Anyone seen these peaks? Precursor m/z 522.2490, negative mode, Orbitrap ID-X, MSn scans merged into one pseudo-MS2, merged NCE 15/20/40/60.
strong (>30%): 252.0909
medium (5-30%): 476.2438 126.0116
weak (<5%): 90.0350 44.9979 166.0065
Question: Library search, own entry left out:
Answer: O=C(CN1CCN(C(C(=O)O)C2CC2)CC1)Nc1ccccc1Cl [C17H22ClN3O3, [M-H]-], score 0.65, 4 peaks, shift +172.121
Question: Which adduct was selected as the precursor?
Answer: [M+HCOO]-
Question: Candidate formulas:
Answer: C24H36ClN5O3 (+0.3 ppm), C17H42Cl2N7O2P (-1.4 ppm), C30H39NS2 (-3.3 ppm), C25H31N7O3 (+4.1 ppm); 74 CHNOPSFCl formulas within 5 ppm
Question: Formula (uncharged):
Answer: C24H36ClN5O3
Question: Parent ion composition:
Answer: C25H37ClN5O5-
Question: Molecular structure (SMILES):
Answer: CCC(CC)C(=O)N1CCC(NC(=O)N2CCN(CC(=O)Nc3ccccc3Cl)CC2)CC1
